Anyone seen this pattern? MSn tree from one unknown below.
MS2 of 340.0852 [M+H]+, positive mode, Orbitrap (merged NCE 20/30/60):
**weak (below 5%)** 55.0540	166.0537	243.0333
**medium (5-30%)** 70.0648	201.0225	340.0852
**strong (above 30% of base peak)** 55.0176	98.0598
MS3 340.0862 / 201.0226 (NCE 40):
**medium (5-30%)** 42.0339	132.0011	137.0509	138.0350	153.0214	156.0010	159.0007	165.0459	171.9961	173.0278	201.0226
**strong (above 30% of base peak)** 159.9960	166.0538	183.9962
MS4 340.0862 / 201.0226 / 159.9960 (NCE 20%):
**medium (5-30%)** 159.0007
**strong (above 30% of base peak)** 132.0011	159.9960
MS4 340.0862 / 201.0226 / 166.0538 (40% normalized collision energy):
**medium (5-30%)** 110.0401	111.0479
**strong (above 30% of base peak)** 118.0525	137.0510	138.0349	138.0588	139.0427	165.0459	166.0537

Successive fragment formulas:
C15H16ClFN3O3+, minus C7H9NO2 gives C8H7ClFN2O+, minus C2H3N gives C6H4ClFNO+
C15H16ClFN3O3+, minus C7H9NO2 gives C8H7ClFN2O+, minus Cl gives C8H7FN2O+
{"formula": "C15H15ClFN3O3", "smiles": "c1(OCc2noc(CC3CCCC(=O)N3)n2)ccc(Cl)c(F)c1"}
